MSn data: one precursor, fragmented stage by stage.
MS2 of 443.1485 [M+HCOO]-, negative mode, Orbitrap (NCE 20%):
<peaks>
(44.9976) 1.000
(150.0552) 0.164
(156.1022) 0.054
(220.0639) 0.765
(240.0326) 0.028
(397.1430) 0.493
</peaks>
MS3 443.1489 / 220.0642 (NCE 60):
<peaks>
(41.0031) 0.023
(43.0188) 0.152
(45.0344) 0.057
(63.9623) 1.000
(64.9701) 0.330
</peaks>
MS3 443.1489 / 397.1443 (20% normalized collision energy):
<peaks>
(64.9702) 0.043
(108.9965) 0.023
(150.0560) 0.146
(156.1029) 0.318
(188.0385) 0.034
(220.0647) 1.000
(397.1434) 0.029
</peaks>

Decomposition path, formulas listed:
C19H27N2O8S-, minus C11H13NO4 gives C8H14NO4S-
C19H27N2O8S-, minus CH2O2 gives C18H25N2O6S-
Formula	C18H26N2O6S
Smiles	CCOC(=O)C1CCN(S(=O)(=O)CCNC(=O)c2ccc(OC)cc2)CC1
